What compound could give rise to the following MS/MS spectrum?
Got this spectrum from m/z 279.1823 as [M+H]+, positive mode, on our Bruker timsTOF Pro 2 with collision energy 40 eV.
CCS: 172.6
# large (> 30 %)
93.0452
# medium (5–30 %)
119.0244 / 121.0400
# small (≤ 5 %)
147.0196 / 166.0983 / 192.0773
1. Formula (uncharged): C14H22N4O2
2. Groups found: amide; urea; pyridine
3. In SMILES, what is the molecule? N(C)(C)C(=O)c1cccc(NC(=O)NC(CC)CC)n1
